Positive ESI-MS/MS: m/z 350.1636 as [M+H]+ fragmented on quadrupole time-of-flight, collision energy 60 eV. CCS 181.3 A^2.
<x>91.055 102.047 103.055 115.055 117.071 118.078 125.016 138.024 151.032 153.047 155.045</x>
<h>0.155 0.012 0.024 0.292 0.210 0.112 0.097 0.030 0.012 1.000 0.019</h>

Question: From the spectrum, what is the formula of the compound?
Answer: C18H24ClN3O2
Question: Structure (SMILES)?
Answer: Cc1noc(C(NCc2c(C)cc(Cl)cc2C)C2CCOCC2)n1
